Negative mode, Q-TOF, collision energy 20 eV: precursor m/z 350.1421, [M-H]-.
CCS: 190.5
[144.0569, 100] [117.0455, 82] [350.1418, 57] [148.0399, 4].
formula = C19H18FN5O
groups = amide, aniline nitrogen, benzene ring, pyrrolidine, aryl fluoride
smiles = O=C(Nc1c(F)cccc1N1CCCC1)c1ncn(-c2ccccc2)n1
